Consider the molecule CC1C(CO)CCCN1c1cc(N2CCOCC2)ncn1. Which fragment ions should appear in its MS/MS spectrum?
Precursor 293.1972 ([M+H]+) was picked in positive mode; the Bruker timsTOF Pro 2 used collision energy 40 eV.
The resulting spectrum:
| m/z | norm. int. (%) | label |
| --- | --- | --- |
| 95.0863 | 7 | C7H11+ |
| 137.0793 | 9 |  |
| 149.0828 | 5 | C7H9N4+ |
| 163.0990 | 4 | C8H11N4+ |
| 180.1008 | 5 |  |
| 181.1088 | 37 | C8H13N4O+ |
| 193.1089 | 57 | C9H13N4O+ |
| 207.1246 | 7 | C10H15N4O+ |
| 219.1611 | 3 | C12H19N4+ |
| 221.1406 | 3 | C11H17N4O+ |
| 233.1405 | 2 | C12H17N4O+ |
| 247.1563 | 7 | C13H19N4O+ |
| 249.1715 | 15 | C13H21N4O+ |
| 263.1874 | 17 | C14H23N4O+ |
| 275.1874 | 17 | C15H23N4O+ |
| 293.1979 | 100 | C15H25N4O2+ |
